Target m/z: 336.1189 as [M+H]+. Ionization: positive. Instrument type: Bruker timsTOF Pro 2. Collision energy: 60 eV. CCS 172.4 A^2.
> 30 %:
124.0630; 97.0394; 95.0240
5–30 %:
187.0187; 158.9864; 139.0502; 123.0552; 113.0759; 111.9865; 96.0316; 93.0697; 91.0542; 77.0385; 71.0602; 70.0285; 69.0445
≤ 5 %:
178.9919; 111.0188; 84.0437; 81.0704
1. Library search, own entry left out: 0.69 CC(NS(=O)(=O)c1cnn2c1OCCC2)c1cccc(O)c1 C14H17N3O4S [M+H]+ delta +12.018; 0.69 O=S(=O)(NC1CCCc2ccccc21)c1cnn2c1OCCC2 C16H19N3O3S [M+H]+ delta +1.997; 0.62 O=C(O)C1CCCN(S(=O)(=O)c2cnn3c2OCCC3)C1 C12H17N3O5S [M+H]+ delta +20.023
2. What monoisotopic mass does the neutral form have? 335.1115
3. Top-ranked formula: C13H19F2N3O3S
4. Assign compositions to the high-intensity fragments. 124.0630 C6H8N2O+; 97.0394 C4H5N2O+; 95.0240 C4H3N2O+
5. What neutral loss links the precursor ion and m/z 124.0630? C7H12F2NO2S
6. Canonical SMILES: O=S(=O)(NCC1CCCCC1(F)F)c1cnn2c1OCCC2
